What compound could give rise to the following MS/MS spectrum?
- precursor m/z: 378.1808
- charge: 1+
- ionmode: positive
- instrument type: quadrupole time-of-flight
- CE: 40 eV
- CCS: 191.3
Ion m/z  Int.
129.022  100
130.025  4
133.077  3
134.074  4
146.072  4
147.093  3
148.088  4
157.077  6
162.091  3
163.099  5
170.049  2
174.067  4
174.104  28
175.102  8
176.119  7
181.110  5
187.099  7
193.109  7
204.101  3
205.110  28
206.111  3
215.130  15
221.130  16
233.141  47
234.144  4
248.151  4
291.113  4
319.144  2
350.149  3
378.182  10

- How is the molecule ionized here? [M+H]+
- What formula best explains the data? C17H24ClN7O
- Which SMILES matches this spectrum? CNC(=O)c1nc(C)c(C)c(N2CCC(NCc3nn(C)cc3Cl)C2)n1
